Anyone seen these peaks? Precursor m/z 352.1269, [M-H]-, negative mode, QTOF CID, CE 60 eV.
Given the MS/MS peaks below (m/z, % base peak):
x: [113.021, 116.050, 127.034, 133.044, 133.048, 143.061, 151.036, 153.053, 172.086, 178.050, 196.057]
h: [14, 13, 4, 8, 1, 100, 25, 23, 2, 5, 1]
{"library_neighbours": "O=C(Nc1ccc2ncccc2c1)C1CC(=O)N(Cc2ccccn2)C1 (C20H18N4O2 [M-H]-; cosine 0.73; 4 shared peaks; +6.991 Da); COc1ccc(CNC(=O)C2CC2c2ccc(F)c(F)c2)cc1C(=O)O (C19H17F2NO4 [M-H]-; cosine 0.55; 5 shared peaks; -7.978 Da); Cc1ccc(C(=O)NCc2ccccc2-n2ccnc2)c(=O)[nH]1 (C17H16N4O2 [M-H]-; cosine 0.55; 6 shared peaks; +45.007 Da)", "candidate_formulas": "C20H17F2N3O (+0.6 ppm), C15H29ClNO2PS (-1.0 ppm), C13H25FN3O3PS (+1.0 ppm), C15H20FN5O2S (+5.7 ppm), C14H22ClF2N3O3 (+6.8 ppm); 67 CHNOPSFCl formulas within 10 ppm", "formula": "C20H17F2N3O", "fragments": "153.053 C9H7F2-; 151.036 C9H5F2-; 143.061 C9H7N2-; 133.044 C9H6F-; 113.021 C6H3F2-", "smiles": "O=C(NCc1ncc(-c2ccccc2)[nH]1)C1CC1c1ccc(F)c(F)c1"}
